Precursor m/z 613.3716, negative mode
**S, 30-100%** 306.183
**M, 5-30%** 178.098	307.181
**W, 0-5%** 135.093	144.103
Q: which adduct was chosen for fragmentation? [2M-H]-. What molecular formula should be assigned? C16H25N3O3. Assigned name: 2-ethyl-2-[({3-methyl-5H,6H,7H,8H-imidazo[1,5-a]pyridin-6-yl}formamido)methyl]butanoic acid. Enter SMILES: C(=O)(NCC(CC)(CC)C(=O)O)C1CCc2cnc(C)n2C1. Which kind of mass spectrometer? Bruker timsTOF Pro 2. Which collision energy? stepped 20/40/60 eV. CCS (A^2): 243.7.
